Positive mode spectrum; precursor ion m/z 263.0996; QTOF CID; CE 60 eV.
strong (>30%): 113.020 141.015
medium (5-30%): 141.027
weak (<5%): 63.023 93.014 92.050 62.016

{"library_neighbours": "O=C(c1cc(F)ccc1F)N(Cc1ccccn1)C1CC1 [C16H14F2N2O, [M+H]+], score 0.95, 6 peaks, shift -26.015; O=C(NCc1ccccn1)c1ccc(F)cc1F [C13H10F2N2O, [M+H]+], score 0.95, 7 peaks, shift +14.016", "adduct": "[M+H]+", "candidate_formulas": "C14H12F2N2O (+2.1 ppm), C8H14F4N2O3 (-6.6 ppm), C7H9F3N8 (+8.0 ppm); 22 CHNOPSFCl formulas within 10 ppm", "formula": "C14H12F2N2O", "fragments": "141.015 C7H3F2O+; 113.020 C6H3F2+; 63.023 C5H3+", "groups": "amide; benzene ring; pyridine; aryl fluoride", "smiles": "CN(Cc1ccccn1)C(=O)c1ccc(F)cc1F"}
